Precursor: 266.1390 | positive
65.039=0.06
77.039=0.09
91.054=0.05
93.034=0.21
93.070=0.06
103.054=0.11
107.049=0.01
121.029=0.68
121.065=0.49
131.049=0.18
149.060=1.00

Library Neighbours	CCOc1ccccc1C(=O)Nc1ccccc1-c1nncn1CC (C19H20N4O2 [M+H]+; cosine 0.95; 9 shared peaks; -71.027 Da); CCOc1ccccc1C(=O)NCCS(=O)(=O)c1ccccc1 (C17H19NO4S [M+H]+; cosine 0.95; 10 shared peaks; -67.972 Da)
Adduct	[M+H]+
Formula	C14H19NO4
Fragments	149.060 C9H9O2+; 121.065 C8H9O+; 121.029 C7H5O2+
Groups	carboxylic acid; amide; benzene ring
Smiles	CCOc1ccccc1C(=O)NC(C(=O)O)C(C)C
Instrument	Bruker timsTOF Pro 2
Collision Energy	20/40/60 eV combined
Ccs	159.1
